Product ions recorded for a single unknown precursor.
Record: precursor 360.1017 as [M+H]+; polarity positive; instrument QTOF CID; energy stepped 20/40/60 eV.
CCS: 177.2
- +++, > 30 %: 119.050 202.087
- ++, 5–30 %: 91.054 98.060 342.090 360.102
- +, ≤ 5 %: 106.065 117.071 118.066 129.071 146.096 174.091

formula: C17H17N3O4S
smiles: O=C(NCc1nc(C(=O)O)cs1)c1cccc(CN2CCCC2=O)c1
name: 2-[({3-[(2-oxopyrrolidin-1-yl)methyl]phenyl}formamido)methyl]-1,3-thiazole-4-carboxylic acid
